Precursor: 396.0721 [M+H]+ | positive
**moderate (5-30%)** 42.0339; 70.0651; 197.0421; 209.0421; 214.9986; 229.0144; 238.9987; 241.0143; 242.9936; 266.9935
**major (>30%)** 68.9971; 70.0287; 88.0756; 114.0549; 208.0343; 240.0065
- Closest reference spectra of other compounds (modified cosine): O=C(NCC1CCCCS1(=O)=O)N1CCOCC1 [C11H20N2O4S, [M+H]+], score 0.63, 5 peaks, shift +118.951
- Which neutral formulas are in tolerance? C21H17NO3S2 (-0.4 ppm), C12H17N3O10S (+3.4 ppm), C14H14FN7O2S2 (+3.5 ppm); 92 CHNOPSFCl formulas within 5 ppm
- Composition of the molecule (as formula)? C21H17NO3S2
- formula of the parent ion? C21H18NO3S2+
- Identify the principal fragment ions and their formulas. 214.9986 C12H7S2+; 88.0756 C4H10NO+; 70.0651 C4H8N+; 70.0287 C3H4NO+; 42.0339 C2H4N+
- Classification: Benzodithiins / 1,4-benzodithiins
- What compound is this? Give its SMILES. O=c1cc(-c2cccc3c2Sc2ccccc2S3)oc(N2CCOCC2)c1
- Instrument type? Orbitrap ID-X
- Which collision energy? NCE 60
